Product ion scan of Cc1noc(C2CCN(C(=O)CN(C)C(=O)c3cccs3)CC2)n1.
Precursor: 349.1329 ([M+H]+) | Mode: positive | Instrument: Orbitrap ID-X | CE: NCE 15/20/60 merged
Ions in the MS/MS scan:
[110.9897] 999 = C5H3OS+; [182.0270] 886 = C8H8NO2S+; [154.0320] 197 = C7H8NOS+
